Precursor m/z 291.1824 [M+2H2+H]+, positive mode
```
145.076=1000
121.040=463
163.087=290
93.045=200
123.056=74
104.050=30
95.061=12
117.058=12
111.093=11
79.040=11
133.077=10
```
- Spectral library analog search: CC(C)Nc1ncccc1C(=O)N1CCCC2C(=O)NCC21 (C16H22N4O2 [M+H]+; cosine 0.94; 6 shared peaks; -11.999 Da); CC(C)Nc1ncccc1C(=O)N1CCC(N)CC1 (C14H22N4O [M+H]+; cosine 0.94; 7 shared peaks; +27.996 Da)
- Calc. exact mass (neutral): 286.1430
- Formula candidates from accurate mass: C15H18N4O2 (+3.0 ppm), C11H23FO7 (+3.6 ppm), C7H23ClN8S (-5.8 ppm), C10H19ClN8 (+6.0 ppm), C10H16F2N8 (-9.7 ppm); 23 CHNOPSFCl formulas within 10 ppm
- Predicted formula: C15H18N4O2
- What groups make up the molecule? methoxy; tertiary amine; nitrile; urea; benzene ring; piperazine
- Which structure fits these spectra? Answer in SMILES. COc1ccc(C#N)cc1CN1CCN2C(=O)NCC2C1
- State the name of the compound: 4-methoxy-3-({3-oxo-octahydroimidazo[1,5-a]pyrazin-7-yl}methyl)benzonitrile
- Which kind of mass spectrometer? Bruker timsTOF Pro 2
- Collision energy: 40 eV
- Collision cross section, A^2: 168.2
